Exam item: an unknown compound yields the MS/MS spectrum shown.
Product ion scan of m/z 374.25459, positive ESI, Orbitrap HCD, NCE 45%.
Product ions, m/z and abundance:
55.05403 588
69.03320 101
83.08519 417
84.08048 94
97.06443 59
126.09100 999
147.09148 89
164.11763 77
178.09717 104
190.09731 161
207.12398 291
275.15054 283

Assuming [M+H]+, what neutral mass results? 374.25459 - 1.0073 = 373.2473 Da.
The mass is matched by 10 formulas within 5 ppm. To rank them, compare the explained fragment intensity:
C20H31N5O2 -1.2 ppm, 100%
C20H39NOS2 0.0 ppm, 87%
C17H32FN5O3 -4.3 ppm, 72%
The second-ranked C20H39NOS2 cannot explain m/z 190.09731, whereas C20H31N5O2 assigns it as C10H12N3O+.
Final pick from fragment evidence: C20H31N5O2, at -1.2 ppm, RDBE 8.
Here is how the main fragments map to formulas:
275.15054 C14H19N4O2+, loss of C6H13N
207.12398 C10H15N4O+, loss of C10H17NO
190.09731 C10H12N3O+, loss of C10H20N2O
178.09717 C9H12N3O+, loss of C11H20N2O
126.09100 C7H12NO+, loss of C13H20N4O
84.08048 C5H10N+, loss of C15H22N4O2; tetrahydropyridinium (piperidine type)
83.08519 C6H11+, loss of C14H21N5O2
69.03320 C4H5O+, loss of C16H27N5O
55.05403 C4H7+, loss of C16H25N5O2
Suggested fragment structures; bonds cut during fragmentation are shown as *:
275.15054 *C(=O)N1CC(CNC(=O)C2CC2)C(c2cncn2C)C1
190.09731 *CC1CN(C(*)=O)CC1c1cncn1C
178.09717 *C(=O)N1CC(*)C(c2cncn2C)C1
126.09100 *C(=O)N1CCC(C)CC1
The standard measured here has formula C20H31N5O2 and structure n1(C)cncc1C1CN(C(=O)N2CCC(C)CC2)CC1CNC(=O)C1CC1.
Note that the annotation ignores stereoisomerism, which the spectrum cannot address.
